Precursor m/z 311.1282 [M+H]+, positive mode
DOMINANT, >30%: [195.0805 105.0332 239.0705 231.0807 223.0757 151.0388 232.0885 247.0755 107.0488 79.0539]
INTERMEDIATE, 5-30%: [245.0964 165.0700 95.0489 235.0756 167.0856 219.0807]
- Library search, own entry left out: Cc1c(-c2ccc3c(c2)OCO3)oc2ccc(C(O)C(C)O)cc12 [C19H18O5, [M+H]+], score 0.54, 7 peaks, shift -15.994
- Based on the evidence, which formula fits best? C19H18O4
- Precursor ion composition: C19H19O4+
- What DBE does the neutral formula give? 11
- Assigned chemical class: Benzenoids > Phenanthrenes and derivatives > Phenanthrols
- Annotated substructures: ketone, phenol, alcohol, benzene ring
- Translate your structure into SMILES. Oc1cccc2c1C(O)c1ccc3c(c1C2=O)C(O)CC(C)C3
- Name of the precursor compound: 1,7,8-trihydroxy-3-methyl-2,3,4,7-tetrahydro-1H-benzo[a]anthracen-12-one
- MS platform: Orbitrap ID-X
- Which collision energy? NCE 60
